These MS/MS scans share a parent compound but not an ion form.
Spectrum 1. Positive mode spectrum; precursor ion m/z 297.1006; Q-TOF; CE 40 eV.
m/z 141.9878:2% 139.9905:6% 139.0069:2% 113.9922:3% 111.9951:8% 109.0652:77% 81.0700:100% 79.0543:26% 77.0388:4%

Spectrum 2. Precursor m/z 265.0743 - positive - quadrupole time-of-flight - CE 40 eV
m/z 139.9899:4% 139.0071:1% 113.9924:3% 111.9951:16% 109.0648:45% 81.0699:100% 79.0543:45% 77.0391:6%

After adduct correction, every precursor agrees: 296.0933 from 297.1006 as [M+H]+; 296.0932 from 265.0743 as [M+H-CH3OH]+.
Formula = C14H17ClN2O3
Fragments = from the [M+H-CH3OH]+ precursor, 111.9951 C5H3ClN+; 109.0648 C7H9O+; 81.0699 C6H9+; 79.0543 C6H7+; 77.0391 C6H5+
Smiles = COC(=O)C1CCCCC1NC(=O)c1ccc(Cl)cn1
